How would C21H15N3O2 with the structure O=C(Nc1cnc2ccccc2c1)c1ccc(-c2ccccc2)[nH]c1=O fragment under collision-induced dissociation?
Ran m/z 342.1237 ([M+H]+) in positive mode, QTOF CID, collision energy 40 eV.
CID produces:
- abundant (above 30% of base peak): 145.0769 [C9H9N2+] 198.0550 [C12H8NO2+]
- less abundant (5-30%): 105.0345 128.0518 [C9H6N+] 142.0655 [C10H8N+] 143.0686 146.0613 172.0790
- low abundance (below 5%): 118.0659 279.0926 342.1200
Ion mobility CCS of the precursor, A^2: 185.9
